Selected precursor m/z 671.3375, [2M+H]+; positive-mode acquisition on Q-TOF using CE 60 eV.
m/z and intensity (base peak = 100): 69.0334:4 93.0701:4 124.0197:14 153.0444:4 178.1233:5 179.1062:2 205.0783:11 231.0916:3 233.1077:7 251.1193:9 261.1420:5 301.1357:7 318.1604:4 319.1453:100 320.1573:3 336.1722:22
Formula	C17H22FN3O3
Smiles	NC(=O)C1CCOC1CC1CCN(C(=O)c2ccncc2F)CC1
